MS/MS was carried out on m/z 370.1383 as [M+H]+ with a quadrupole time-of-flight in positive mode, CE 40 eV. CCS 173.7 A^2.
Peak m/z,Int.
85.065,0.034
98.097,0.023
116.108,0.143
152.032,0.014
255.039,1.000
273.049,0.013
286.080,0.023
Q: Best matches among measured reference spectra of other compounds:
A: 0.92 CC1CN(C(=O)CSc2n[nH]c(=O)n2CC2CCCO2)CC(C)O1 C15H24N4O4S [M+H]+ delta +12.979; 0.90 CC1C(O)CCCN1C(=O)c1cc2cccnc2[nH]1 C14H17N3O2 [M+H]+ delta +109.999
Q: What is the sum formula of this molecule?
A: C17H18F3N3O3
Q: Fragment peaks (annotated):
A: 255.039 C11H6F3N2O2+, 116.108 C6H14NO+, 85.065 C5H9O+
Q: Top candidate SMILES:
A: C1CCOC1CN(C)C(=O)c1nn(-c2ccccc2C(F)(F)F)cc1O
